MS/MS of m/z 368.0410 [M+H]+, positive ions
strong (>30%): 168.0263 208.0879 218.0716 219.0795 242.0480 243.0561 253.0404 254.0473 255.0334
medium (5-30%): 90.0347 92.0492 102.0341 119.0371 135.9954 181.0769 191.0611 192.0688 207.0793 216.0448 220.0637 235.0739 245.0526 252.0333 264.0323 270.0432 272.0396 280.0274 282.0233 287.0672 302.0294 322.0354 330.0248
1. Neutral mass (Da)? 367.0335
2. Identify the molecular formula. C16H9ClF3N3O2
3. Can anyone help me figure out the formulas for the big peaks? 287.0672 C15H8F3N3+, 280.0274 C15H7ClN3O+, 270.0432 C14H9ClN3O+, 254.0473 C14H9ClN3+, 242.0480 C13H9ClN3+, 219.0795 C14H9N3+, 218.0716 C14H8N3+, 208.0879 C13H10N3+
4. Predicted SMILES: c1(-c2ccc(Cl)cc2NC(=O)C(F)(F)F)nc2ccccc2nc1O
5. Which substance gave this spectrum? N-[5-chloro-2-(3-hydroxyquinoxalin-2-yl)phenyl]-2,2,2-trifluoroacetamide
6. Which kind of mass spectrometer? Bruker timsTOF Pro 2
7. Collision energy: 60 eV
8. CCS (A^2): 174.5
